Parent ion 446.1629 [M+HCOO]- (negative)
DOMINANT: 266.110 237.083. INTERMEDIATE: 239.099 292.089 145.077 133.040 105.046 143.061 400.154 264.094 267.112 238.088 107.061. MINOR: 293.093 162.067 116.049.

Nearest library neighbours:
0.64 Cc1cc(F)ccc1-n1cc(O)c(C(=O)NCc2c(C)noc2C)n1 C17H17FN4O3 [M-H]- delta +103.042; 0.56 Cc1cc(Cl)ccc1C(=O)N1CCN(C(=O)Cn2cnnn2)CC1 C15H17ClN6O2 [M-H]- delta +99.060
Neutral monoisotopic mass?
401.1652
Formulas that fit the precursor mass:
C23H20FN5O (-1.2 ppm), C12H23ClF3N9O (-4.8 ppm), C19H32NO2PS2 (+8.7 ppm), C14H23F4N5O4 (-9.8 ppm); 106 CHNOPSFCl formulas within 10 ppm
Formula:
C23H20FN5O
Proposed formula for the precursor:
C24H21FN5O3-
Name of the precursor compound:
3-{[3-(4-fluorophenyl)-1-phenyl-1H-pyrazol-4-yl]methyl}-1-[(pyridin-3-yl)methyl]urea
Top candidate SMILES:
O=C(NCc1cccnc1)NCc1cn(-c2ccccc2)nc1-c1ccc(F)cc1
Which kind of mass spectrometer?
Bruker timsTOF Pro 2
CE:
40 eV
CCS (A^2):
210.8
